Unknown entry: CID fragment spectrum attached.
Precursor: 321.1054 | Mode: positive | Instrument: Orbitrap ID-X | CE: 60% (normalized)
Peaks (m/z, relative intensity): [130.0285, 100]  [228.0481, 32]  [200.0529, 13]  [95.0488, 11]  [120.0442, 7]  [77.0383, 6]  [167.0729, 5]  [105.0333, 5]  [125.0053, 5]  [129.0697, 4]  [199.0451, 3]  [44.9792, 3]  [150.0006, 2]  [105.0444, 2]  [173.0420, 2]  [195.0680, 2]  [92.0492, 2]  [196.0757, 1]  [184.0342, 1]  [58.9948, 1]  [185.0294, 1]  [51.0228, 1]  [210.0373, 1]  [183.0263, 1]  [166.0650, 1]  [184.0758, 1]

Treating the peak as [M+H]+ leaves a neutral of 321.1054 - 1.0073 = 320.0981 Da.
5 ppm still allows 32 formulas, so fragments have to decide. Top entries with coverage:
C9H14F2N8OS +0.6 ppm, 84%
C19H16N2OS -0.7 ppm, 100%
C11H18ClFN6S -1.6 ppm, 86%
C16H17FN2O2S -4.2 ppm, 100%
Equal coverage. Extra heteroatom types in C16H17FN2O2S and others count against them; C19H16N2OS stands (-0.7 ppm, RDBE 13).
Reading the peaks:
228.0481 C13H10NOS+, loss of C6H7N
200.0529 C12H10NS+, loss of C7H7NO
199.0451 C12H9NS+, loss of C7H8NO
167.0729 C12H9N+, loss of C7H8NOS
130.0285 C8H4NO+, loss of C11H13NS
120.0442 C7H6NO+, loss of C12H11NS
105.0333 C7H5O+, loss of C12H12N2S; benzoyl
77.0383 C6H5+, loss of C13H12N2OS; phenyl
Rough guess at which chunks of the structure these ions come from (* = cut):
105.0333 *C(=O)c1ccccc1*
77.0383 *c1ccccc1
Solution: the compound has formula C19H16N2OS and SMILES Cc1ccc(C2Nc3ccccc3C(=O)N2c2ccccc2)s1.
Which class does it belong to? Organoheterocyclic compounds > Diazanaphthalenes > Benzodiazines
